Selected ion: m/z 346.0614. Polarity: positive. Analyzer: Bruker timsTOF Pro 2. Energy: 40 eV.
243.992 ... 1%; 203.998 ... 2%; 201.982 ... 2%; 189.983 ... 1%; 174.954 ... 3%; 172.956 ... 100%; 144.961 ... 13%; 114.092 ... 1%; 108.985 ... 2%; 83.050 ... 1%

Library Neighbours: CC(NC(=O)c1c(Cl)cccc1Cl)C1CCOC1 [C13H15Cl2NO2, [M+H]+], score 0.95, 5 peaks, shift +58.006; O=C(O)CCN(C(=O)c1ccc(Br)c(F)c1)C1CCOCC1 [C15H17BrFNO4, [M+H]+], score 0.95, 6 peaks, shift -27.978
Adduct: [M+H]+
Candidate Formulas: C8H16ClF4N3O3S (+1.2 ppm), C15H17Cl2NO4 (+1.9 ppm), C15H4FN9O (+5.3 ppm), C16H9F2N3O4 (-5.8 ppm), C10H4F5N9 (+9.1 ppm); 107 CHNOPSFCl formulas within 10 ppm
Formula: C15H17Cl2NO4
Fragments: 172.956 C7H3Cl2O+, 144.961 C6H3Cl2+
Smiles: O=C(O)CCN(C(=O)c1cccc(Cl)c1Cl)C1CCOCC1
